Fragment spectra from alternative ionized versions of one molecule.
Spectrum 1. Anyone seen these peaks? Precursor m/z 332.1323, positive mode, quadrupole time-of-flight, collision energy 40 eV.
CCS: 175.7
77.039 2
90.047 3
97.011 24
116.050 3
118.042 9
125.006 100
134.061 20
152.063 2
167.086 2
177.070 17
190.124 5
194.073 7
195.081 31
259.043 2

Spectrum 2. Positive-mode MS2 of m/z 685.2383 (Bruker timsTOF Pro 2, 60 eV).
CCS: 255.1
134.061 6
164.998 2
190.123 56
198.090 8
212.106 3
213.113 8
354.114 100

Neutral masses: 331.1250 from 332.1323 as [M+H]+; 331.1245 from 685.2383 as [2M+Na]+.
Molecular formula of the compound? C18H21NO3S
Major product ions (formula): from the [M+H]+ precursor, 190.124 C12H16NO+, 134.061 C8H8NO+, 125.006 C6H5OS+, 118.042 C8H6O+, 97.011 C5H5S+
Enter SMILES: CC(C)CNC(=O)c1ccccc1CS(=O)(=O)c1ccccc1
